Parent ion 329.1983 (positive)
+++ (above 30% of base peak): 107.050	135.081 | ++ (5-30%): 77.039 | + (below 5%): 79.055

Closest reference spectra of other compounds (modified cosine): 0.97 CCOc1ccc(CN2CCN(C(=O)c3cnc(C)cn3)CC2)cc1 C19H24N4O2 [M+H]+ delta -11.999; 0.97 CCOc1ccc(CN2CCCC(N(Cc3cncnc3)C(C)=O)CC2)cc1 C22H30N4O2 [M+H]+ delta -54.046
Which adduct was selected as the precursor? [M+H]+
Best-fit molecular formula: C18H24N4O2
Fragment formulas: 135.081 C9H11O+, 107.050 C7H7O+, 77.039 C6H5+
Please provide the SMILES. CCOc1ccc(CN2CCN(C(=O)c3cn[nH]c3C)CC2)cc1
MS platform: Bruker timsTOF Pro 2
CE: stepped 20/40/60 eV
Collision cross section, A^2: 190.5
